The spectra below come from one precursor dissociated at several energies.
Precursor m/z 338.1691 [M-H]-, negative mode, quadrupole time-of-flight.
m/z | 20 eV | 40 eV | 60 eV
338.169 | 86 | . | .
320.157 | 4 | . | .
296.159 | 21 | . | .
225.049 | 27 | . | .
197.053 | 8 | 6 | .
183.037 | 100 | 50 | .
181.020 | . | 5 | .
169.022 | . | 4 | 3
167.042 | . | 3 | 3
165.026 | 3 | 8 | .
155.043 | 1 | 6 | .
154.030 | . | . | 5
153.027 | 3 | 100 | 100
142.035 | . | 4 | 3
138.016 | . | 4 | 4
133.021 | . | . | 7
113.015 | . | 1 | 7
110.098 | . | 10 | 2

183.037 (C8H5F2N2O-) dominates at low energy and 153.027 (C7H3F2N2-) at high energy.
FRAGMENTS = 296.159 C15H20F2N3O-; 225.049 C10H7F2N2O2-; 183.037 C8H5F2N2O-; 153.027 C7H3F2N2-
FORMULA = C17H23F2N3O2
NAME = N-(2-{[2-(2,6-dimethylpiperidin-1-yl)-2-oxoethyl]amino}-4,5-difluorophenyl)acetamide
SMILES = CC(=O)Nc1cc(F)c(F)cc1NCC(=O)N1C(C)CCCC1C
